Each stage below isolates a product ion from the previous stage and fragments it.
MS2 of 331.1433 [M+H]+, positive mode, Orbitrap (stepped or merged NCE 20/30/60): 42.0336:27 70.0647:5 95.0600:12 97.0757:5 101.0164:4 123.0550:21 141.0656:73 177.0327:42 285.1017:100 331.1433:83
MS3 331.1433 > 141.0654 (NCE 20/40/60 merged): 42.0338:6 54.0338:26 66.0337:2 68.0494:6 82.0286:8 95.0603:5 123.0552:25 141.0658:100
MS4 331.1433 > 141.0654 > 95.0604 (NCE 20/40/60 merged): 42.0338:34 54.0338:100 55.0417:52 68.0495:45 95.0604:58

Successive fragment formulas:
C13H23N4O4S+ -(C7H14N2O2S)-> C6H9N2O2+ -(CH2O2)-> C5H7N2+
FORMULA: C13H22N4O4S
SMILES: CCOC(=O)N1CCCN(S(=O)(=O)c2cn(C)c(C)n2)CC1
